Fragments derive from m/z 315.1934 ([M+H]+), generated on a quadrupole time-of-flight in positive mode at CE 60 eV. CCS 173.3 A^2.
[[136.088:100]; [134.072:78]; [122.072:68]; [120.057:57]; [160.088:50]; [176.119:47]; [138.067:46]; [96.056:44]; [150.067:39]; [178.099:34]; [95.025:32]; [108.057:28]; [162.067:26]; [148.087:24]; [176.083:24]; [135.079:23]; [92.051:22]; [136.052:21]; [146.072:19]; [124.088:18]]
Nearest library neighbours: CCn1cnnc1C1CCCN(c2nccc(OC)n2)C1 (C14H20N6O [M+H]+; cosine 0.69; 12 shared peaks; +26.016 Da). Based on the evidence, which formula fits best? C16H22N6O. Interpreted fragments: 136.088 C7H10N3+; 134.072 C7H8N3+; 122.072 C6H8N3+. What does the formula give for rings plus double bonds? 9. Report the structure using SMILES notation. CCOc1cc(N2CCCC(c3nncn3C3CC3)C2)ncn1.
